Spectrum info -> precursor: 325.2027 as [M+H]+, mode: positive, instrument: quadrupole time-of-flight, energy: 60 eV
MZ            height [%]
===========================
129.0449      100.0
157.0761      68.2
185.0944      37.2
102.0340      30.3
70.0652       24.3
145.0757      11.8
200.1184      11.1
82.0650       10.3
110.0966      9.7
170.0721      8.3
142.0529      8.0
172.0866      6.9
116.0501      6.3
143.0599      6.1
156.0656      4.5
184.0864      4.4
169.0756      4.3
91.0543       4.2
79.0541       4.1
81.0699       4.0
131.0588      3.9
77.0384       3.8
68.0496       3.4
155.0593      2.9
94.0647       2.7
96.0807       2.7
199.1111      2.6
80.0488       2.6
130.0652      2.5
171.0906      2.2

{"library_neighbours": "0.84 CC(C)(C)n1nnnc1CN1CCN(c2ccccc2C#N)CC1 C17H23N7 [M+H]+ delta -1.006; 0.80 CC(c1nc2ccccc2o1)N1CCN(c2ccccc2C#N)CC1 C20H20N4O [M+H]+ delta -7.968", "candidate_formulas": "C19H24N4O (+1.3 ppm), C15H29FO6 (+1.9 ppm), C12H29N4O4P (+8.6 ppm), C16H34ClO2P (-9.5 ppm); 24 CHNOPSFCl formulas within 10 ppm", "formula": "C19H24N4O", "fragments": "157.0761 C10H9N2+, 145.0757 C9H9N2+, 129.0449 C8H5N2+, 102.0340 C7H4N+, 70.0652 C4H8N+", "diagnostic_ions": "70.0652 = pyrrolinium (proline/pyrrolidine immonium)", "name": "4-(4-{1-azabicyclo[3.2.1]octane-5-carbonyl}piperazin-1-yl)benzonitrile", "smiles": "N12CCCC(C(=O)N3CCN(c4ccc(C#N)cc4)CC3)(CC1)C2"}
